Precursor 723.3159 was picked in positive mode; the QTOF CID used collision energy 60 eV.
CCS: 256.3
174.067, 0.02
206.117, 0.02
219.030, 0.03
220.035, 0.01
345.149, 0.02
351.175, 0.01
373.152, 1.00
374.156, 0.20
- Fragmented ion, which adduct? [2M+Na]+
- what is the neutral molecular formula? C21H22N2O3
- Fragment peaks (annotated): 373.152 C21H22N2NaO3+
- What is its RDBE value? 12
- Predicted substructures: amide, lactam, benzene ring
- Connectivity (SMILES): CN1CCC(C(=O)Nc2cccc(-c3ccc4c(c3)CCO4)c2)CC1=O
